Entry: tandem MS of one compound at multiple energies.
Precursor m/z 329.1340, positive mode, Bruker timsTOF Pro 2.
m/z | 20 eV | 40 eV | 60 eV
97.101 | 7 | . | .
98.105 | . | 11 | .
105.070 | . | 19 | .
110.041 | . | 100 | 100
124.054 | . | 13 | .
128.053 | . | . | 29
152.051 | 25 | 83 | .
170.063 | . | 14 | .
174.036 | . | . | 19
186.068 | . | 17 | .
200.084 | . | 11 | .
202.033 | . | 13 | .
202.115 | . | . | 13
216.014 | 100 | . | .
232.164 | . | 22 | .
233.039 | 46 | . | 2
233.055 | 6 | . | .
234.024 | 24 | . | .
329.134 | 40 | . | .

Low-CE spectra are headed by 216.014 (C8H7FNO3S+); high-CE spectra are headed by 110.041 (C6H5FN+).
Question: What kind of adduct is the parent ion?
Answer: [M+H]+
Question: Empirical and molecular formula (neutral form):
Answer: C15H21FN2O3S
Question: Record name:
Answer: N-(2-fluoro-5-{[(1r,4r)-4-methylcyclohexyl]sulfamoyl}phenyl)acetamide
Question: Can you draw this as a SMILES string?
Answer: CC(=O)Nc1cc(S(=O)(=O)NC2CCC(C)CC2)ccc1F
